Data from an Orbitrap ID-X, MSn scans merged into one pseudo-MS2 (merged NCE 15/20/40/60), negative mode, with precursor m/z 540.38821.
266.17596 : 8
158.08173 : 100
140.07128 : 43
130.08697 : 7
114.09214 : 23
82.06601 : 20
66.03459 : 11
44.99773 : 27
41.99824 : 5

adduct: [M+HCOO]-
formula: C29H53NO5
class: Carboxylic acids and derivatives / Amino acids, peptides, and analogues
name: orlistat
smiles: CCCCCCCCCCCC(CC1OC(=O)C1CCCCCC)OC(=O)C(CC(C)C)NC=O
